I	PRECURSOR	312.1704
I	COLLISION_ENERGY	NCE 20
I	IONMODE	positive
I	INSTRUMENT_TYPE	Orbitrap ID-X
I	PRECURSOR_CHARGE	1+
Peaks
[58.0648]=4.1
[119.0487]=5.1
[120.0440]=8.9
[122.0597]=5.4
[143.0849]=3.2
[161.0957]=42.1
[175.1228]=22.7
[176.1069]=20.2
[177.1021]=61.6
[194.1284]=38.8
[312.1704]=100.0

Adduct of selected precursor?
[M+H]+
What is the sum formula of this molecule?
C18H21N3O2
Neutral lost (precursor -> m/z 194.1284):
C8H6O
Inferred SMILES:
Cc1ccc(C(=O)NCCCNC(=O)Cc2ccccc2)cn1
